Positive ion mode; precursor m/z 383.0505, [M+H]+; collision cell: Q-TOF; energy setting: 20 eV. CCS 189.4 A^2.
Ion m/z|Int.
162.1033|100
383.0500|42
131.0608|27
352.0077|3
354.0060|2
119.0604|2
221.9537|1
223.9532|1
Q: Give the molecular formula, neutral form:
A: C18H15BrN4O
Q: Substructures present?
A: amide; benzene ring; indole; imidazole; aryl bromide
Q: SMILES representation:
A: CN(Cc1nc2ccccc2[nH]1)C(=O)c1cc2cc(Br)ccc2[nH]1
